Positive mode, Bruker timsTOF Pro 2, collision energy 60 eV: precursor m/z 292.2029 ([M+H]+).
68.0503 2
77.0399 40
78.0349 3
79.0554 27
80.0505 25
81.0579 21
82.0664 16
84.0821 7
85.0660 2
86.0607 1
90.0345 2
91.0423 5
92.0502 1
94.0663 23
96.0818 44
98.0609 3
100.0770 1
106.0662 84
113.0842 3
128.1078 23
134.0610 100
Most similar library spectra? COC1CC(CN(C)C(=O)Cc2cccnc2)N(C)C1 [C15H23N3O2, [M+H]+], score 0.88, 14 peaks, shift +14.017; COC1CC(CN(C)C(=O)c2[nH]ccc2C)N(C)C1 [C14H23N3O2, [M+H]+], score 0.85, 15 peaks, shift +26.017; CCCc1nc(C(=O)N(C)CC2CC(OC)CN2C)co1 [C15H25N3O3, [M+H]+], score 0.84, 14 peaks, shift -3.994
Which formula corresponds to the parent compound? C16H25N3O2
Structure, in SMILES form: COC1CC(CN(C)C(=O)Cc2ccc(C)nc2)N(C)C1
Identified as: N-{[(2S,4S)-4-methoxy-1-methylpyrrolidin-2-yl]methyl}-N-methyl-2-(6-methylpyridin-3-yl)acetamide
